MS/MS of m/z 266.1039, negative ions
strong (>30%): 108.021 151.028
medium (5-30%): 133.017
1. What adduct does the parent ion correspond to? [M-H]-
2. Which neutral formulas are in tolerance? C14H21NS2 (-1.4 ppm), C13H17NO5 (+1.9 ppm), C11H19F2NO2S (+2.7 ppm), C7H18N5O4P (+5.7 ppm); 14 CHNOPSFCl formulas within 10 ppm
3. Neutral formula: C13H17NO5
4. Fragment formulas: 151.028 C7H5NO3-, 133.017 C7H3NO2-, 108.021 C6H4O2-
5. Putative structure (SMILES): COc1ccc(O)c(C(=O)NCC(C)(C)C(=O)O)c1
6. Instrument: Bruker timsTOF Pro 2
7. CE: 60 eV
8. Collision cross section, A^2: 161.1
